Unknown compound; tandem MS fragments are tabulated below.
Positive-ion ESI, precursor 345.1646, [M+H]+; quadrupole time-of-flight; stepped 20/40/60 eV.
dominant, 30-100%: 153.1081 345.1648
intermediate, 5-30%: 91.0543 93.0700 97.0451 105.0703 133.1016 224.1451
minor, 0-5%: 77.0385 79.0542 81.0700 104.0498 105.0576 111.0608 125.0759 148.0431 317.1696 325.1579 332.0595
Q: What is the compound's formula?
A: C16H25FN2O3S
Q: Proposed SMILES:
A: O=C(NCCN1CCCS1(=O)=O)C12CC3CC(CC(F)(C3)C1)C2
